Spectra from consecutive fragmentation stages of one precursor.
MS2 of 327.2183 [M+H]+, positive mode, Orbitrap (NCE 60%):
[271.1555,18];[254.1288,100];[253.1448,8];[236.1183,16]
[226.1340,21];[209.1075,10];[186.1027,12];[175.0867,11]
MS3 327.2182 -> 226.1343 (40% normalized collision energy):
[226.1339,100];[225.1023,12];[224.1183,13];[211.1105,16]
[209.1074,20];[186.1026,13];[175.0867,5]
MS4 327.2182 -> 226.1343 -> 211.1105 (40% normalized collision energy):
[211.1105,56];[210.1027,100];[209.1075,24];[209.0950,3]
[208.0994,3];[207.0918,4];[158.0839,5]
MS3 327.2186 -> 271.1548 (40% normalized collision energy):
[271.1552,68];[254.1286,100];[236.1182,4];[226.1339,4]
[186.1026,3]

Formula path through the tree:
C19H27N4O+ -(C5H11NO)-> C14H16N3+ -(CH3)-> C13H13N3+
C19H27N4O+ -(C4H8)-> C15H19N4O+
Elemental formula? C19H26N4O. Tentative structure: Cc1cc(C)c2ccc(N3CCC(C(=O)NC(C)(C)C)C3)nc2n1.
